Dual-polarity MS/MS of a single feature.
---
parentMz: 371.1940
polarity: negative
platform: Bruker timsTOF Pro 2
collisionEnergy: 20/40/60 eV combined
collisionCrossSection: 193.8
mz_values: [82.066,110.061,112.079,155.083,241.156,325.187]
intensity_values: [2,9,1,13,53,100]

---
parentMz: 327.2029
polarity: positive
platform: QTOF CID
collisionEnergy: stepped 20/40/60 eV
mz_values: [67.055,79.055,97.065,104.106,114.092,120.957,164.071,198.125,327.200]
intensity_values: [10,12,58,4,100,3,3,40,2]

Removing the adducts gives 326.1958 from 371.1940 as [M+HCOO]-; 326.1956 from 327.2029 as [M+H]+.
Which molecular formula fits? C15H26N4O4. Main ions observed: from the [M+H]+ precursor, 198.125 C9H16N3O2+; 114.092 C6H12NO+; 97.065 C6H9O+; 79.055 C6H7+; 67.055 C5H7+. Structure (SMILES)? CCC(COC)NC(=O)NC(c1nc(C)no1)C1CCOCC1.
